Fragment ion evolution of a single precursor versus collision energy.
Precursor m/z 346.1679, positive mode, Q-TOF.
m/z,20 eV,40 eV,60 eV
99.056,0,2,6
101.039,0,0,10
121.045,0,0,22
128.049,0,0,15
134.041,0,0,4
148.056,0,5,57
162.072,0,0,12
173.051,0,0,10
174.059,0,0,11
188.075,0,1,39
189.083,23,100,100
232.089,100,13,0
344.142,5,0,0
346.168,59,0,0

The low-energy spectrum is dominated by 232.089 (C12H11FN3O+), the high-energy spectrum by 189.083 (C11H10FN2+).
Adduct	[M+H]+
Fragments	232.089 C12H11FN3O+; 189.083 C11H10FN2+; 188.075 C11H9FN2+; 174.059 C10H7FN2+
Formula	C17H20FN5O2
Smiles	C(=O)(NC(c1cccc(F)c1)c1nccn1C)N1CCNC(=O)CC1
